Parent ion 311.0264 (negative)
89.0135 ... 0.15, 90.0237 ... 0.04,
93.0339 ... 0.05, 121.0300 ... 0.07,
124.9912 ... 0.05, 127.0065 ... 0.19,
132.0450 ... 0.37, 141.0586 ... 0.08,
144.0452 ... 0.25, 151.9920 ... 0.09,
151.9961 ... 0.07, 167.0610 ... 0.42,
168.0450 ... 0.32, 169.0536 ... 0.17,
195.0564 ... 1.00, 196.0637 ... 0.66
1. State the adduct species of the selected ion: [M-H]-
2. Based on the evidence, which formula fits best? C13H13ClN2O3S
3. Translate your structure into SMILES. COc1cc(C)ccc1S(=O)(=O)Nc1ccc(Cl)cn1
4. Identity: N-(5-chloropyridin-2-yl)-2-methoxy-4-methylbenzene-1-sulfonamide
5. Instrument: Bruker timsTOF Pro 2
6. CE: 60 eV
7. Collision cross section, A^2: 168.5
